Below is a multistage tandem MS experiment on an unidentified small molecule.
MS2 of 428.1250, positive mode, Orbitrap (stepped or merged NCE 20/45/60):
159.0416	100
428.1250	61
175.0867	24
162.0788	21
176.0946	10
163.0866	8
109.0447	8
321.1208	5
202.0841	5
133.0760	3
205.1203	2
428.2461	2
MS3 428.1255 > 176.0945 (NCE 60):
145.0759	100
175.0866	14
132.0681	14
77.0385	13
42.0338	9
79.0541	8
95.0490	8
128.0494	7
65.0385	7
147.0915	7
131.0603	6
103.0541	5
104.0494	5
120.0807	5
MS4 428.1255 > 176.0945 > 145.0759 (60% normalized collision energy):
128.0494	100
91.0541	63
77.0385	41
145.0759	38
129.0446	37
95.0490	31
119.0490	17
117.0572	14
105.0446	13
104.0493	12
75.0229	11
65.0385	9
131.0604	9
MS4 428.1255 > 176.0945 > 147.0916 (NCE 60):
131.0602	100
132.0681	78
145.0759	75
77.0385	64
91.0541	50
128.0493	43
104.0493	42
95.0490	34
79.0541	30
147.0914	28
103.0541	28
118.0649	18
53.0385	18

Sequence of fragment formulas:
C19H21F3N3O3S+ -(C9H9F3NO2S)-> C10H12N2O+ -(CH3O)-> C9H9N2+
C19H21F3N3O3S+ -(C9H9F3NO2S)-> C10H12N2O+ -(CHO)-> C9H11N2+
Q: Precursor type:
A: [M+H]+
Q: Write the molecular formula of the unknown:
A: C19H20F3N3O3S
Q: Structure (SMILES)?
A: Cc1nn(CCNS(=O)(=O)Cc2ccc(C(F)(F)F)cc2)c(C)c1-c1ccco1
